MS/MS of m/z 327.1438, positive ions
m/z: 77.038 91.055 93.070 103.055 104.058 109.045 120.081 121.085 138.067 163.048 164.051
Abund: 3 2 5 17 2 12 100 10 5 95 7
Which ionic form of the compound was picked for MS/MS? [M+H]+. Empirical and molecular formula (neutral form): C15H17F3N4O. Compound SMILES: Cn1cc(CNC(=O)C(N)Cc2ccccc2)c(C(F)(F)F)n1. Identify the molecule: (2S)-2-amino-N-{[1-methyl-3-(trifluoromethyl)-1H-pyrazol-4-yl]methyl}-3-phenylpropanamide. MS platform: Bruker timsTOF Pro 2. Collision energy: 40 eV. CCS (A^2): 176.7.
